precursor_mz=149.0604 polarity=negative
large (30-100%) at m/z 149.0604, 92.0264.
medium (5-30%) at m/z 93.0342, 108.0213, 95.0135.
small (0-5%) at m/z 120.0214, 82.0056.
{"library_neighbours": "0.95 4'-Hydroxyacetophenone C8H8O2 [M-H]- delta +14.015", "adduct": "[M-H]-", "neutral_mass": "150.0681", "candidate_formulas": "C9H10O2 (-2.7 ppm), C4H11ClN4 (+3.0 ppm)", "formula": "C9H10O2", "precursor_ion": "C9H9O2-", "fragments": "120.0214 C7H4O2-; 93.0342 C6H5O-; 92.0264 C6H4O-", "rdbe": "5", "smiles": "c1cc(O)ccc1C(=O)CC", "name": "4'-Hydroxypropiophenone", "instrument": "Orbitrap ID-X", "collision_energy": "stepped or merged NCE 20/45/60"}
